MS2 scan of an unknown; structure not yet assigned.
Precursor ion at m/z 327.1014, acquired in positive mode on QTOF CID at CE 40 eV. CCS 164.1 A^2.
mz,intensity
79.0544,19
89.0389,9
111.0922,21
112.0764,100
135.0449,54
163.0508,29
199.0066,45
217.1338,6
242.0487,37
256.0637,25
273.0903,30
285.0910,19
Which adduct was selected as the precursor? [M+H]+
Best-fit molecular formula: C14H18N2O5S
Which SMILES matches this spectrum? CN1CCN(S(=O)(=O)c2ccc(CC(=O)O)cc2)CCC1=O
